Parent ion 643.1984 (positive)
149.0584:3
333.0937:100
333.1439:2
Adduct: [2M+Na]+
Neutral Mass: 310.1041
Formula: C14H13F3N4O
Fragments: 333.0937 C14H13F3N4NaO+
Instrument: Bruker timsTOF Pro 2
Collision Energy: 60 eV
Ccs: 237.1
